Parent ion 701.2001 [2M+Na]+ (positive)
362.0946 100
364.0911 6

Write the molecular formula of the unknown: C18H17N3O2S. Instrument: Bruker timsTOF Pro 2. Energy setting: 20 eV. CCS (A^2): 259.2.
